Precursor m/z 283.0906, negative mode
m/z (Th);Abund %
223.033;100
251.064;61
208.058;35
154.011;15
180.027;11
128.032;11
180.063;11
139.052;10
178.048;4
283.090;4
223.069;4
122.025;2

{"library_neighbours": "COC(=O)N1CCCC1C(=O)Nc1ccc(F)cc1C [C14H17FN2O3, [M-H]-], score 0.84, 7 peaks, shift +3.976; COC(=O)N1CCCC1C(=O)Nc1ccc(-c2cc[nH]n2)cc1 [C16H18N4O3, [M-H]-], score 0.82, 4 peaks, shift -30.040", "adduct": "[M-H]-", "candidate_formulas": "C13H14F2N2O3 (+2.2 ppm), C8H18ClFN6S (-2.6 ppm), C9H21N2O4PS (+6.7 ppm), C7H17ClN6O4 (-7.4 ppm), C15H21ClOS (-8.1 ppm); 30 CHNOPSFCl formulas within 10 ppm", "formula": "C13H14F2N2O3", "smiles": "COC(=O)N1CCCC1C(=O)Nc1ccc(F)c(F)c1", "instrument": "Bruker timsTOF Pro 2", "collision_energy": "20/40/60 eV combined", "ccs": "161.0"}
